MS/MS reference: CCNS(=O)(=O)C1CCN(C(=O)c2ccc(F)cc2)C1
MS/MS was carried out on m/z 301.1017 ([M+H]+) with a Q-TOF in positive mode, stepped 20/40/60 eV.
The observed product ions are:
• 123.0249,1000 (C7H4FO+)
• 95.0302,455 (C6H4F+)
• 301.1025,154 (C13H18FN2O3S+)
• 75.0246,62
• 74.0168,34
